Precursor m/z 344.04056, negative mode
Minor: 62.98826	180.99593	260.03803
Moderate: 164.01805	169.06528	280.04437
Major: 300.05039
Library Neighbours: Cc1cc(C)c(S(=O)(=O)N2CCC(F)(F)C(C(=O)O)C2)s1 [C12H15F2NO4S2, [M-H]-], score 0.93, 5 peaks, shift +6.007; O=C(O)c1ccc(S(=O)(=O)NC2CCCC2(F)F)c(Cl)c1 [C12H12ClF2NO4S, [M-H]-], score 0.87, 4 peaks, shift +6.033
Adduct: [M-H]-
Candidate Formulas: C11H18Cl2FN3O2S (-0.7 ppm), C14H13F2NO5S (-1.2 ppm), C11H20ClNO5S2 (+2.0 ppm), C14H11ClF3N3O2 (-3.9 ppm), C18H5F2N5O (+4.7 ppm); 53 CHNOPSFCl formulas within 5 ppm
Formula: C14H13F2NO5S
Fragments: 300.05039 C13H12F2NO3S-; 280.04437 C13H11FNO3S-; 164.01805 C8H6NOS-
Groups: carboxylic acid, sulfonamide, benzene ring, piperidine, furan
Smiles: O=C(O)C1CN(S(=O)(=O)c2cc3ccccc3o2)CCC1(F)F
Instrument: Orbitrap ID-X
Collision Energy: NCE 20
